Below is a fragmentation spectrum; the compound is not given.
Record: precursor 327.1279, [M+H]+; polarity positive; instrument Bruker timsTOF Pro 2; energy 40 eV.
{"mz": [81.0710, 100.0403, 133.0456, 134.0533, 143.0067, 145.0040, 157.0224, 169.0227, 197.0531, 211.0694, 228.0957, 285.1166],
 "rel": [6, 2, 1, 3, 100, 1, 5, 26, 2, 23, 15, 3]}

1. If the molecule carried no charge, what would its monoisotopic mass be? 326.1197
2. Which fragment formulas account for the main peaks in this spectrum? 211.0694 C12H13ClF+, 169.0227 C9H7ClF+, 143.0067 C7H5ClF+
3. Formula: C16H20ClFN2O2
4. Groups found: amide, benzene ring, aryl fluoride, aryl chloride
5. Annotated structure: CC(=O)NCC(=O)NCC1(c2cccc(Cl)c2F)CCCC1
6. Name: N-{[1-(3-chloro-2-fluorophenyl)cyclopentyl]methyl}-2-acetamidoacetamide
